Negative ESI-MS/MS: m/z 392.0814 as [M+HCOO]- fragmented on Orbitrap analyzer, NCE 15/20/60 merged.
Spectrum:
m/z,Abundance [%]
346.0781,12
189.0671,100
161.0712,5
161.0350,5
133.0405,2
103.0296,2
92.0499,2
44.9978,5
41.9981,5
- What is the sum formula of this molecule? C17H15ClFN3O2
- Inferred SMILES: O=C(NCc1cccnc1)C1CC(=O)N(c2ccc(Cl)c(F)c2)C1
- Annotated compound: EiM08-09420
